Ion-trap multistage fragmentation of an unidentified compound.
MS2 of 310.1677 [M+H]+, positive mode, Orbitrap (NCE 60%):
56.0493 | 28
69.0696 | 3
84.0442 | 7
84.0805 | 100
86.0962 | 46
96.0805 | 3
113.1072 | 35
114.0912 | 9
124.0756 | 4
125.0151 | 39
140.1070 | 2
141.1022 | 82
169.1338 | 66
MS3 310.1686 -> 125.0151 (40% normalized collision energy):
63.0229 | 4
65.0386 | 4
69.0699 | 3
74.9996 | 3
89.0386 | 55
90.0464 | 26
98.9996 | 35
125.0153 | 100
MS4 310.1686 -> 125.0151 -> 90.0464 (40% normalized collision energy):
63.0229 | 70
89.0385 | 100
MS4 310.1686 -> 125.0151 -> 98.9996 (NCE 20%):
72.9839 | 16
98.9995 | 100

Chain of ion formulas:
C16H25ClN3O+ -(C9H19N3O)-> C7H6Cl+ -(Cl)-> C7H6+
C16H25ClN3O+ -(C9H19N3O)-> C7H6Cl+ -(C2H2)-> C5H4Cl+
FORMULA	C16H24ClN3O
SMILES	C(NCCC(N)C(=O)N1CCCCC1)c1ccc(Cl)cc1
